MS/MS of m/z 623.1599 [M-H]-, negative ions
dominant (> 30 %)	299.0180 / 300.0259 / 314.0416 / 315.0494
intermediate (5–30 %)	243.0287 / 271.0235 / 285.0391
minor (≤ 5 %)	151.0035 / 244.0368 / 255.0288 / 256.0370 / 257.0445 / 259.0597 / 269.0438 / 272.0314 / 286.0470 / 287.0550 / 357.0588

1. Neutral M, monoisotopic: 624.1690
2. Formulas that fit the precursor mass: C25H38ClN2O10PS (-0.2 ppm), C23H35Cl2F4N4O5P (+2.2 ppm), C28H32O16 (-3.0 ppm), C19H34FN4O16P (-3.2 ppm), C42H20N6O (-4.3 ppm); 533 CHNOPSFCl formulas within 5 ppm
3. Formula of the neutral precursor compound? C28H32O16
4. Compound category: Flavonoids / Flavonoid glycosides
5. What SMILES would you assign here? COc1cc(-c2oc3cc(O)cc(O)c3c(=O)c2OC2OC(COC3OC(C)C(O)C(O)C3O)C(O)C(O)C2O)ccc1O
6. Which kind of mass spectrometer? Orbitrap ID-X
7. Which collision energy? NCE 45
